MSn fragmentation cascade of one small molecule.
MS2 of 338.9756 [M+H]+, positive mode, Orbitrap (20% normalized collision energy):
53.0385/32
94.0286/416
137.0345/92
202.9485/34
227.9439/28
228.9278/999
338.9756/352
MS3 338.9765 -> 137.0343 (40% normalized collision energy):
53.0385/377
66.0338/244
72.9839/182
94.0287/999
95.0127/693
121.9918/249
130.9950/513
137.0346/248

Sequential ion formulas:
C14H9Cl2N2O2S+ -(C8H4Cl2S)-> C6H5N2O2+
Formula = C14H8Cl2N2O2S
Name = 3,4-dichloro-N'-(3-furylmethylene)-1-benzothiophene-2-carbohydrazide
Smiles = O=C(NN=Cc1ccoc1)c1sc2cccc(Cl)c2c1Cl
